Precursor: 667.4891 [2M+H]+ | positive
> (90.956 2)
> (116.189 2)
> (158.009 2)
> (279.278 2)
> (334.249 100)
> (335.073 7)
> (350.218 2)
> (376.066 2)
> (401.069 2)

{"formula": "C19H31N3O2", "precursor_ion": "C38H63N6O4+", "fragments": "334.249 C19H32N3O2+", "instrument": "Bruker timsTOF Pro 2", "collision_energy": "20 eV", "ccs": "272.6"}
